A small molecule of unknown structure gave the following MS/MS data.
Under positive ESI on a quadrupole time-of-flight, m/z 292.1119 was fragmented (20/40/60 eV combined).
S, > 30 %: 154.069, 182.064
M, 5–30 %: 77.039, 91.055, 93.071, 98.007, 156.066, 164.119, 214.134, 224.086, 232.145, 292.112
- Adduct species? [M+H]+
- Formula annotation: C14H17N3O2S
- Groups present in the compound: thiazole
- Give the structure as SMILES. O=c1sc2c(n1Cc1noc(C3CC3)n1)CCCCC2
